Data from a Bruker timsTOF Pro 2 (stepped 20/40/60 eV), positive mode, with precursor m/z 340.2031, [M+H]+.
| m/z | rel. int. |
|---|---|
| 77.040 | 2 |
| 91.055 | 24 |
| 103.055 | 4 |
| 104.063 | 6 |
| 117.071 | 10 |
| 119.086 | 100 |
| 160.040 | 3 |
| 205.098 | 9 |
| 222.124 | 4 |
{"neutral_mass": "339.1947", "precursor_ion": "C20H26N3O2+", "fragments": "119.086 C9H11+, 117.071 C9H9+, 91.055 C7H7+", "diagnostic_ions": "91.055 = benzyl/tropylium; 77.040 = phenyl", "formula": "C20H25N3O2", "rdbe": "10", "groups": "amide, urea, benzene ring", "smiles": "N(Cc1cccc(C(=O)NCC)c1)C(=O)NCc1ccc(CC)cc1"}
